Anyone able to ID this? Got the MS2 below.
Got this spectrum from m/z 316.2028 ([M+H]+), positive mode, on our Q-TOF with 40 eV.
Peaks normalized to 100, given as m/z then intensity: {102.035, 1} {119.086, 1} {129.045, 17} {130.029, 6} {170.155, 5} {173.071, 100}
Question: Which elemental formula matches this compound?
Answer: C18H25N3O2
Question: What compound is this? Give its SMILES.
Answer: CC1(C)CC(O)CCN(CCn2cnc3ccccc3c2=O)C1
Question: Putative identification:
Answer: 3-[2-(5-hydroxy-3,3-dimethylazepan-1-yl)ethyl]-3,4-dihydroquinazolin-4-one
